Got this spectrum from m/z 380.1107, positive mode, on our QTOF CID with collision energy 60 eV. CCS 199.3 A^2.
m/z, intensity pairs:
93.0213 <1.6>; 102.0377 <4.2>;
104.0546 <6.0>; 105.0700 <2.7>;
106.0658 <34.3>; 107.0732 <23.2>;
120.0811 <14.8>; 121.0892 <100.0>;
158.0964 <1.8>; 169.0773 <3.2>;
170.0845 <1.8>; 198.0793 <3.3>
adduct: [M+H]+
fragments: 121.0892 C8H11N+, 120.0811 C8H10N+, 107.0732 C7H9N+, 106.0658 C7H8N+, 104.0546 C4H10NS+
formula: C17H21N3O3S2
groups: amide, sulfonamide, thioether, benzene ring
smiles: Cc1ccc(C)c(NC(=O)c2cc(S(=O)(=O)N3CCSCC3)c[nH]2)c1
name: N-(2,5-dimethylphenyl)-4-(thiomorpholine-4-sulfonyl)-1H-pyrrole-2-carboxamide
